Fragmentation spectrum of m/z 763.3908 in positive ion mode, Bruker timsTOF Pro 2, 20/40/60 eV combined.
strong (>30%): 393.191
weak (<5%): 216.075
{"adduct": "[2M+Na]+", "formula": "C20H26N4O3", "fragments": "393.191 C20H26N4NaO3+", "groups": "urea, benzene ring, pyrazole", "smiles": "CCOc1ccc2c(c1)CN(C(=O)Nc1ccnn1CC1CCOC1)CC2"}
